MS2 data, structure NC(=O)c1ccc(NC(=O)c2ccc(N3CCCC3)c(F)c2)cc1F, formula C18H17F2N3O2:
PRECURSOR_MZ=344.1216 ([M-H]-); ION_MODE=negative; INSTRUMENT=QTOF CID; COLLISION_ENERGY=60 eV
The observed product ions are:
m/z 88.0200: 14
m/z 111.0249: 16
m/z 116.0137: 100
m/z 122.0403: 22
m/z 136.0192: 54
m/z 144.0808: 37
m/z 154.0296: 12
m/z 159.0203: 53
m/z 161.0160: 11
m/z 164.0879: 18
m/z 179.0270: 16
m/z 302.0748: 19
